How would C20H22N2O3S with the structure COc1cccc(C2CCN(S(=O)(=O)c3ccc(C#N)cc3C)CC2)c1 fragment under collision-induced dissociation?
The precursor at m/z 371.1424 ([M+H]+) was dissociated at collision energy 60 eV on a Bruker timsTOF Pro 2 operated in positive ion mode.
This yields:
add_peak(82.066, 8) = C5H8N+
add_peak(89.039, 51) = C7H5+
add_peak(91.055, 21) = C7H7+
add_peak(105.070, 24) = C8H9+
add_peak(116.050, 100) = C8H6N+
add_peak(117.070, 20) = C9H9+
add_peak(121.065, 7) = C8H9O+
add_peak(135.081, 31) = C9H11O+
add_peak(144.056, 8) = C10H8O+
add_peak(147.081, 20) = C10H11O+
add_peak(176.107, 17) = C11H14NO+
add_peak(190.123, 8) = C12H16NO+
CCS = 190.7
